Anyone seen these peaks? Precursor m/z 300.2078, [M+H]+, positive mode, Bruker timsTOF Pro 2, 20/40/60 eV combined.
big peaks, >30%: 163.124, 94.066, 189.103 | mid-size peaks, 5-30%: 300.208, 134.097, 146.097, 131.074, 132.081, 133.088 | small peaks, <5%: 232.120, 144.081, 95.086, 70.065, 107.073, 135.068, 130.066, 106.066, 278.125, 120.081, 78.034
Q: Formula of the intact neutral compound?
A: C18H25N3O
Q: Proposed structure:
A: Cc1cccc(C2CCCN2C(=O)NC2CC3CCC2C3)n1
